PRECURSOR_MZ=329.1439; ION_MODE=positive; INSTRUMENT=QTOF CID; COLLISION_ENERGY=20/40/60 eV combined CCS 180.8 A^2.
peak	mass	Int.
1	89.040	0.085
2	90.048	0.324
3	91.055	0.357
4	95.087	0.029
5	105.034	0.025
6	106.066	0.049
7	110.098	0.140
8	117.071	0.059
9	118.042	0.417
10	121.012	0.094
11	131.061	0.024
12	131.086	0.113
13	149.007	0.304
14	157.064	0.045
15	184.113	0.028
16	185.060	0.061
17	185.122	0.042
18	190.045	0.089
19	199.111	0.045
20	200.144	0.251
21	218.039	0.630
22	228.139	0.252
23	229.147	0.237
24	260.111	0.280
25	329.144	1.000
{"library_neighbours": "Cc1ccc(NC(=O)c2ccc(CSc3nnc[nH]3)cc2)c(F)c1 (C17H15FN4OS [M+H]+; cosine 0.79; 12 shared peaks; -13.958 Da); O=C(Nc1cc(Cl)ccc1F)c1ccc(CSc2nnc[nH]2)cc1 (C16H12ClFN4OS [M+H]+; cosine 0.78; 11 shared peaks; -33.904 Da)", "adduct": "[M+H]+", "candidate_formulas": "C12H23F2N2O4P (+0.8 ppm), C17H20N4OS (+2.6 ppm), C22H17FN2 (-2.9 ppm), C9H24N6O3S2 (+4.5 ppm); 50 CHNOPSFCl formulas within 10 ppm", "formula": "C17H20N4OS", "smiles": "O=C(c1ccc(CSc2nnc[nH]2)cc1)N1CCCC1C1CC1", "name": "3-({[4-(2-cyclopropylpyrrolidine-1-carbonyl)phenyl]methyl}sulfanyl)-4H-1,2,4-triazole"}
